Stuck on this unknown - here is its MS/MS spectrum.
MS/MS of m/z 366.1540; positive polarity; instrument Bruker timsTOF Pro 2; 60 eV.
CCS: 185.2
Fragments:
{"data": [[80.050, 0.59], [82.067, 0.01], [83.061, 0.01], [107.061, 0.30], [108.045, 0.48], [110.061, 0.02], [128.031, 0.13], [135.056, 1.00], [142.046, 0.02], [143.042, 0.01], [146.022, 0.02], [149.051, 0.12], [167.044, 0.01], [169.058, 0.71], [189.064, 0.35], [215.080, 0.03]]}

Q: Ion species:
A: [M+H]+
Q: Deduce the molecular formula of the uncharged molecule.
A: C17H18F3N5O
Q: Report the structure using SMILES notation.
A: Cc1ncnc(C)c1C(=O)N1CCN(c2ncccc2C(F)(F)F)CC1
